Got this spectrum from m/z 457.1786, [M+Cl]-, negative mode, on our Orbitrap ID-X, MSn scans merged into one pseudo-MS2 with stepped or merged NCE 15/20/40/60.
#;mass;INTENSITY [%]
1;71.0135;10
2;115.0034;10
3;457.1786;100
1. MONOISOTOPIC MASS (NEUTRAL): 422.2105
2. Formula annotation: C23H31FO6
3. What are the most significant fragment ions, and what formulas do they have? 115.0034 C4H3O4-; 71.0135 C3H3O2-
4. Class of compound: Steroids and steroid derivatives / Pregnane steroids
5. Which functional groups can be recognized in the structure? ester; ketone; alcohol; steroid-type tetracycle
6. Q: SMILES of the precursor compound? CC(=O)OCC(=O)C1(O)CCC2C3CCC4=CC(=O)CCC4(C)C3(F)C(O)CC21C
7. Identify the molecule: Fludrocortisone acetate
